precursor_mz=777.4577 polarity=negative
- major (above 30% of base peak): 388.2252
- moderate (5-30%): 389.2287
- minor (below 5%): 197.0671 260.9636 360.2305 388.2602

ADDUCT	[2M-H]-
FORMULA	C21H31N3O4
FRAGMENTS	388.2252 C21H30N3O4-
GROUPS	carboxylic acid, lactam, tertiary amine, benzene ring, morpholine
SMILES	CN(CC1OCCN(C)C1c1ccccc1)C1CCCCN(CC(=O)O)C1=O
INSTRUMENT	Bruker timsTOF Pro 2
COLLISION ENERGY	stepped 20/40/60 eV
